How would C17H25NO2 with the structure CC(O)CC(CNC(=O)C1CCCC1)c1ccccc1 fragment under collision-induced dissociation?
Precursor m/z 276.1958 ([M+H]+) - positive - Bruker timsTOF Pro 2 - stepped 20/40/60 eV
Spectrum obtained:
91.0546 32 C7H7+
97.0653 34 C6H9O+
98.0969 28 C6H12N+
115.0544 9 C9H7+
117.0702 18 C9H9+
120.0812 8 C8H10N+
126.0919 12 C7H12NO+
145.1016 50 C11H13+
162.1284 69 C11H16N+
180.1386 11 C11H18NO+
258.1856 100 C17H24NO+
276.1961 9 C17H26NO2+
